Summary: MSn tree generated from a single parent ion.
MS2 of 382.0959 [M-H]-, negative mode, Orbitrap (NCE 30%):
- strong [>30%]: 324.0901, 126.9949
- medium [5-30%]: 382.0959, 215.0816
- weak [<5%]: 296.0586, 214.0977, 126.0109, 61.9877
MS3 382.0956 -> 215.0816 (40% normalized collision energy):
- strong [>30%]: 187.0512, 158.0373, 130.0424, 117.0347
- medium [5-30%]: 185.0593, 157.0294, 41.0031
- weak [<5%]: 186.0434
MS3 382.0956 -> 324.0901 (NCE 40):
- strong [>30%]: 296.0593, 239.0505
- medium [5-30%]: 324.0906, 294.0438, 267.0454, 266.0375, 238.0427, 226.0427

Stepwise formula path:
C20H17ClN3O3- -(C2H2O2)-> C18H15ClN3O-
FORMULA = C20H18ClN3O3
SMILES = CCOc1ccc(-c2cccc(NC(=O)COc3ccc(Cl)cc3)c2)nn1
